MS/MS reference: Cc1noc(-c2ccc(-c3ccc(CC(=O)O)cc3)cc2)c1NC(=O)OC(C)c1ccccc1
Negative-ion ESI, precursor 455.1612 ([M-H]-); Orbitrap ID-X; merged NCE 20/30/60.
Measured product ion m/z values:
m/z,Height,assignment
121.0658,19,C8H9O-
220.0763,23,
246.0918,19,C17H12NO-
261.1024,31,C17H13N2O-
265.0736,24,
288.0895,32,
289.0973,100,C18H13N2O2-
333.0869,56,C19H13N2O4-
